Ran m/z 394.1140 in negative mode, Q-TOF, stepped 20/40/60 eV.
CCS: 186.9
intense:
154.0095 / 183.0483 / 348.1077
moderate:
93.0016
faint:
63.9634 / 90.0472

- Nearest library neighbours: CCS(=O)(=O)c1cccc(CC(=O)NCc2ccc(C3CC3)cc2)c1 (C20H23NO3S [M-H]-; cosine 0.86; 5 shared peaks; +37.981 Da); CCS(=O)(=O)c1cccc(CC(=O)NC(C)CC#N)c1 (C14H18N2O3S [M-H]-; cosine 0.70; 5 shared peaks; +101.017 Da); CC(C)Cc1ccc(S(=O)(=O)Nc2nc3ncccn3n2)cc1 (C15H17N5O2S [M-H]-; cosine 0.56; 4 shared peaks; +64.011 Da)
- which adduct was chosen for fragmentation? [M+HCOO]-
- Top-ranked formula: C18H20FNO3S
- What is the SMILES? CCS(=O)(=O)c1cccc(CC(=O)NCc2ccc(C)c(F)c2)c1
